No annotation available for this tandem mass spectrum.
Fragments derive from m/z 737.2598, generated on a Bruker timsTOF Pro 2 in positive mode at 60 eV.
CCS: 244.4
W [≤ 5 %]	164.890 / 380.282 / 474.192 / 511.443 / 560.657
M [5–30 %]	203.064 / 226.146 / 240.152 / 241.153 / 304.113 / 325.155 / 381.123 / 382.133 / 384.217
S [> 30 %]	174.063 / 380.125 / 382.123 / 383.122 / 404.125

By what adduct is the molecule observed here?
[2M+Na]+
Give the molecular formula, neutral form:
C18H20ClN5O
What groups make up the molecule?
urea; benzene ring; indole; pyrazole; aryl chloride
Q: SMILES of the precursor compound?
CCn1ccc(CNC(=O)N2CCn3c(cc4c(Cl)cccc43)C2)n1
